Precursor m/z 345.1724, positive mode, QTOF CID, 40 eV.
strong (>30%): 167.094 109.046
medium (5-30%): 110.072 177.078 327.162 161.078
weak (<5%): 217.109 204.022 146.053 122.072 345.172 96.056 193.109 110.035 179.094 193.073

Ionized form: [M+H]+. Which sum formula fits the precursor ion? C18H22FN4O2+. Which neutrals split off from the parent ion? H2O (water) to 327.162. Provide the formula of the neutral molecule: C18H21FN4O2. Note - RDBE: 10. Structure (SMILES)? CC(CCc1ccc(F)cc1)C(=O)Nc1cc2n(n1)CCN(C)C2=O.
